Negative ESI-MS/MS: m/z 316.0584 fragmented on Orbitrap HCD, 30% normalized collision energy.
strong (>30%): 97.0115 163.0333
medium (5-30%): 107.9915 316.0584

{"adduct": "[M-H]-", "formula": "C15H15N3OS2", "fragments": "163.0333 C8H7N2S-; 107.9915 C5H2NS-; 97.0115 C5H5S-", "smiles": "Cc1csc(C(=O)NCc2cc(-c3cccs3)nn2C)c1"}
